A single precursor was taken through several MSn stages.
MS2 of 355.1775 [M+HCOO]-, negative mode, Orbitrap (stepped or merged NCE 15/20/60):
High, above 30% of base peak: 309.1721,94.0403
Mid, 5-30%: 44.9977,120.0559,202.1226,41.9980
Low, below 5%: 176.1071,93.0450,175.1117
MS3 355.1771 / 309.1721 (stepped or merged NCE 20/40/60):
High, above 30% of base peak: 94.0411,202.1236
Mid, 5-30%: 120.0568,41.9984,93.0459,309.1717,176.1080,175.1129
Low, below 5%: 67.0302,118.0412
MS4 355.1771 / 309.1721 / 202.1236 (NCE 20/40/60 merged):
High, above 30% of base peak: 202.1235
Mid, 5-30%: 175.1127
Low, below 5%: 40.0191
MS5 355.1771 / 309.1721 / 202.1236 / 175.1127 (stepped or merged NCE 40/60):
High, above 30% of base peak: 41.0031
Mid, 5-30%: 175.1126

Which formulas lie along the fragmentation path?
C19H23N4O3-, minus CH2O2 gives C18H21N4O-, minus C5H5N3 gives C13H16NO-, minus CHN gives C12H15O-
formula	C18H22N4O
name	N-[1-(4-tert-butylbenzoyl)azetidin-3-yl]pyrimidin-4-amine
smiles	CC(C)(C)c1ccc(C(=O)N2CC(Nc3ccncn3)C2)cc1
